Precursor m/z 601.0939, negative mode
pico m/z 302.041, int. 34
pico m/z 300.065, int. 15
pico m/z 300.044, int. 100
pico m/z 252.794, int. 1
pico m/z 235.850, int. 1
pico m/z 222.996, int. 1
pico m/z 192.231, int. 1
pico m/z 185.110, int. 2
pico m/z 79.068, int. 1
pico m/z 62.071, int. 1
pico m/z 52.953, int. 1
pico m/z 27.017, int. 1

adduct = [2M-H]-
formula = C13H13ClFNO4
precursor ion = C26H25Cl2F2N2O8-
fragments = 300.044 C13H12ClFNO4-
instrument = Bruker timsTOF Pro 2
collision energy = 20 eV
ccs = 220.8
